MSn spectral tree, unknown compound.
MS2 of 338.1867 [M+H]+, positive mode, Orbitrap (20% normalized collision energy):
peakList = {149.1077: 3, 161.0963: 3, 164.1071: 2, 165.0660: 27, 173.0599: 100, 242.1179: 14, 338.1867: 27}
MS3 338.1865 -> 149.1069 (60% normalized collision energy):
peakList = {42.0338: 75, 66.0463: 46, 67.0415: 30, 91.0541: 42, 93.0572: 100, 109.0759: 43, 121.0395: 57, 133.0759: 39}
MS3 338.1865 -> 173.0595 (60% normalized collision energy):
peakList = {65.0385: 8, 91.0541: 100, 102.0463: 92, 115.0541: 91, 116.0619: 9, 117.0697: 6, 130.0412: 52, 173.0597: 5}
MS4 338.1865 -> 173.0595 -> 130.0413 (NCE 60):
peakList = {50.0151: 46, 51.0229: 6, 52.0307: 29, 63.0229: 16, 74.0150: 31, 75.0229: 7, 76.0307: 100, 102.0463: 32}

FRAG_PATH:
C20H24N3O2+ -(C11H11NO2)-> C9H13N2+
C20H24N3O2+ -(C9H15N3)-> C11H9O2+ -(C2H3O)-> C9H6O+
1. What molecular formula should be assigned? C20H23N3O2
2. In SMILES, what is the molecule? CCc1ccc2occ(C(=O)N3CCCC3c3cn(C)nc3C)c2c1
3. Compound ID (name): 4-[1-(5-ethyl-1-benzofuran-3-carbonyl)pyrrolidin-2-yl]-1,3-dimethyl-1H-pyrazole
